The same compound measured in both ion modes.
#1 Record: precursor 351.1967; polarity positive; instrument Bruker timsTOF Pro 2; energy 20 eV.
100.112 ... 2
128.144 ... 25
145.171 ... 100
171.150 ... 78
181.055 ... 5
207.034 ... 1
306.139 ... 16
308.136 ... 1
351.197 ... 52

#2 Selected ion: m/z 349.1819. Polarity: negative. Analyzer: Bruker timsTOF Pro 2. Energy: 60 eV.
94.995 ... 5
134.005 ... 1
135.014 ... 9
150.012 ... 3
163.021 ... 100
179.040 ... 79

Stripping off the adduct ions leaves 350.1894 from 351.1967 as [M+H]+, 350.1892 from 349.1819 as [M-H]-.
1. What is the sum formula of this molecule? C16H26N6OS
2. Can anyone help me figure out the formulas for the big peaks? from the [M+H]+ precursor, 306.139 C14H20N5OS+; 181.055 C7H9N4S+; 171.150 C9H19N2O+; 145.171 C8H21N2+; 128.144 C8H18N+
3. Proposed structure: CC(C)CC(CN(C)C)NC(=O)NCc1nc(-c2cccs2)n[nH]1
